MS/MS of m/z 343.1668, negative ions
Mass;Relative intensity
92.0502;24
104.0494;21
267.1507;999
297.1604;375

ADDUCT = [M+HCOO]-
CANDIDATE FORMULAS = C18H22N2O2 (+1.6 ppm), C16H27O3P (-4.0 ppm), C13H23ClN6 (+4.4 ppm), C13H22F4N2O (+5.9 ppm), C14H28ClFO3 (-8.4 ppm); 25 CHNOPSFCl formulas within 10 ppm
FORMULA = C18H22N2O2
NEUTRAL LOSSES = CH2O2 (formic acid from the adduct) to 297.1604
SMILES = CC(C)Nc1cccc(C(=O)NC(CO)c2ccccc2)c1
INSTRUMENT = Bruker timsTOF Pro 2
COLLISION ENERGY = 20/40/60 eV combined
CCS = 186.6
